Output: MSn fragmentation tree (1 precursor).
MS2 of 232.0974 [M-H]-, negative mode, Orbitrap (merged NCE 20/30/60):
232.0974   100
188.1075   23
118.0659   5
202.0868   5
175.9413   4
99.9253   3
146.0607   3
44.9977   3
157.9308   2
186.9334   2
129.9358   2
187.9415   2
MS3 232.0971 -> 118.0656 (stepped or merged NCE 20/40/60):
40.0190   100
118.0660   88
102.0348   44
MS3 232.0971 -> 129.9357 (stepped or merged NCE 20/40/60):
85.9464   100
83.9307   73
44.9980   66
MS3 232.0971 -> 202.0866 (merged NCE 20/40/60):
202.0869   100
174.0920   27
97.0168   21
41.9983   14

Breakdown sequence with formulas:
C13H14NO3- -(C5H6O3)-> C8H8N-
C13H14NO3- -(CH2O)-> C12H12NO2-
Formula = C13H15NO3
Smiles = CC(c1ccccc1)N1CC(C(=O)O)CC1=O
Name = 5-oxo-1-(1-phenylethyl)pyrrolidine-3-carboxylic acid
